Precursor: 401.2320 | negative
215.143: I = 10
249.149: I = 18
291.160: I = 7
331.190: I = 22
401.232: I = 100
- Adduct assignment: [M-H]-
- Computed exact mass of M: 402.2406
- Which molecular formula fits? C24H34O5
- Note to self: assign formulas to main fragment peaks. 331.190 C20H27O4-; 291.160 C17H23O4-; 249.149 C15H21O3-; 215.143 C15H19O-
- Please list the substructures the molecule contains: carboxylic acid, ketone, steroid-type tetracycle
- Structure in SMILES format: CC(CCC(=O)O)C1CCC2C3C(=O)CC4CC(=O)CCC4(C)C3CC(=O)C12C
- Compound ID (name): dehydrocholic acid
- Instrument: Orbitrap ID-X, MSn scans merged into one pseudo-MS2
- Collision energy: stepped or merged NCE 20/40/45/60
